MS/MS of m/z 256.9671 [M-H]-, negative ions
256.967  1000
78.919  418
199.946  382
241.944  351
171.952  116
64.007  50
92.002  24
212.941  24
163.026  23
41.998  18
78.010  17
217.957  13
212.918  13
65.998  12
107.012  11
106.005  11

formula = C7H7BrN4O2
fragments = 241.944 C6H3BrN4O2-, 78.919 Br-
class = Organoheterocyclic compounds > Imidazopyrimidines > Purines and purine derivatives
smiles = Cn1c(=O)c2[nH]c(Br)nc2n(C)c1=O
name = 8-Bromotheophylline
instrument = Orbitrap ID-X, MSn scans merged into one pseudo-MS2
collision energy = stepped or merged NCE 20/40/45/60
